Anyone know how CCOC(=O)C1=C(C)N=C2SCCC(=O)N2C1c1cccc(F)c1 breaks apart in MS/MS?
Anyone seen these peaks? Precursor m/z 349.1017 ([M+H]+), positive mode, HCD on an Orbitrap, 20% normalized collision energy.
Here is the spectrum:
55.0178 67 C3H3O+
131.0273 118 C4H7N2OS+
173.0399 42 C11H6FO+
191.0503 87 C11H8FO2+
219.0818 101 C13H12FO2+
249.0494 31 C12H10FN2OS+
295.0915 223 C14H16FN2O2S+
303.0603 130 C15H12FN2O2S+
349.1018 999 C17H18FN2O3S+
